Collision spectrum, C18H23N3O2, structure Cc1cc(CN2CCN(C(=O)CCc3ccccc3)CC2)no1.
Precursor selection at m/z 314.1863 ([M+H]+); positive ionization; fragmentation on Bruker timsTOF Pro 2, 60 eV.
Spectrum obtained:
M/Z	Abundance
105.070	1.000
103.055	0.193
99.092	0.752
91.055	0.563
84.069	0.110
83.061	0.040
79.055	0.192
77.039	0.206
70.066	0.114
